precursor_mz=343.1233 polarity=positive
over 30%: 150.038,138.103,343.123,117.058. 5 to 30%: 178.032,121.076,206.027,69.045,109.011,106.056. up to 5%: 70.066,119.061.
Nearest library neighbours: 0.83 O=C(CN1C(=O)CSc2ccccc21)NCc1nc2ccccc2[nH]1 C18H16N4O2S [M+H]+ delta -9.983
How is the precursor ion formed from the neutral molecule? [M+H]+
Identify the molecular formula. C17H18N4O2S
Can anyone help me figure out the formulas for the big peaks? 150.038 C8H8NS+; 138.103 C7H12N3+; 117.058 C8H7N+
Single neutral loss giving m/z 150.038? C9H11N3O2
Which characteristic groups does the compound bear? amide; lactam; thioether; benzene ring; pyrrolidine; imidazole
Structure, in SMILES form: O=C1CSc2ccccc2N1CC(=O)N1CCCC1c1ncc[nH]1
Known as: 4-{2-[2-(1H-imidazol-2-yl)pyrrolidin-1-yl]-2-oxoethyl}-3,4-dihydro-2H-1,4-benzothiazin-3-one
MS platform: Bruker timsTOF Pro 2
Energy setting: stepped 20/40/60 eV
Collision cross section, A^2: 177.6
